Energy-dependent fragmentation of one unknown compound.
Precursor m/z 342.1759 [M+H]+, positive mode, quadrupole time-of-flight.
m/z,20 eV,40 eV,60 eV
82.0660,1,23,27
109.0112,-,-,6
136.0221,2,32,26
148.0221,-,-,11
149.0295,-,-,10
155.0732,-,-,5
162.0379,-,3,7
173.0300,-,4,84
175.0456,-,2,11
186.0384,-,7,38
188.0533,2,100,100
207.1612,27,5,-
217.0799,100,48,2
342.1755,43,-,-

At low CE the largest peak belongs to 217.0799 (C12H13N2S+); by high CE, 188.0533 (C11H10NS+) is largest.
fragments	217.0799 C12H13N2S+; 207.1612 C11H19N4+; 188.0533 C11H10NS+; 186.0384 C11H8NS+; 175.0456 C10H9NS+; 173.0300 C10H7NS+; 149.0295 C8H7NS+; 148.0221 C8H6NS+
formula	C18H23N5S
smiles	CC(C)Cn1ncnc1CN1CCCC1c1nc2ccccc2s1
